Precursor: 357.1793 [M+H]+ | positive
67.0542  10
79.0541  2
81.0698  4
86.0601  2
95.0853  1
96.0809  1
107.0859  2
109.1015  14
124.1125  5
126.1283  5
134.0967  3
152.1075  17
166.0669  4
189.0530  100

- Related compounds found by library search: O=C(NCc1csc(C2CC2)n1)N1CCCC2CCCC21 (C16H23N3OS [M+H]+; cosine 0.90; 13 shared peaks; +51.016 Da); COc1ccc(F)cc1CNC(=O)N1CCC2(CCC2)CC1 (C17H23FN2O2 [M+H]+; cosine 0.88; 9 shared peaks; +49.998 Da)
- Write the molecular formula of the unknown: C18H23F3N2O2
- Identity: N-{[4-methoxy-2-(trifluoromethyl)phenyl]methyl}-6-azaspiro[3.5]nonane-6-carboxamide
- Resolved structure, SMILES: COc1ccc(CNC(=O)N2CCCC3(CCC3)C2)c(C(F)(F)F)c1
- Which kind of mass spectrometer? Bruker timsTOF Pro 2
- Energy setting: 40 eV
- Collision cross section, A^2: 179.7
